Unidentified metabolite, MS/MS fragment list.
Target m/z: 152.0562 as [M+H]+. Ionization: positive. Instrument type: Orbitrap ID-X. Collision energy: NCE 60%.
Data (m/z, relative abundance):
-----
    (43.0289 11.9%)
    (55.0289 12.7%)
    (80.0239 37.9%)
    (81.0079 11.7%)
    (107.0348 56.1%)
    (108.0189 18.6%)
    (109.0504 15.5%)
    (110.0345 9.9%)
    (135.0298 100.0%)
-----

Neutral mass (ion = [M+H]+): 152.0562 - 1.0073 = 151.0489 Da.
Within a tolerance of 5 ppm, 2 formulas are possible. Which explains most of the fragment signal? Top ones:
C5H13NS2 -0.1 ppm, 0%
C5H5N5O -3.2 ppm, 100%
Anyone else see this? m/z 107.0348 fits C4H3N4+ from C5H5N5O but nothing from C5H13NS2.
C5H5N5O accounts for the largest share of fragment intensity and is selected (-3.2 ppm, RDBE 6).
Top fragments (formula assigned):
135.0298 C5H3N4O+, loss of ammonia (H3N)
109.0504 C4H5N4+, loss of CHNO
107.0348 C4H3N4+, loss of CH3NO
Pieces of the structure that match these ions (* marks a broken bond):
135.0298 *c1[nH]c(=O)nc2nc[nH]c12
Record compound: Isoxanthopterin [C5H5N5O] Nc1[nH]c(=O)nc2nc[nH]c12
Assigned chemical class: Organoheterocyclic compounds / Imidazopyrimidines
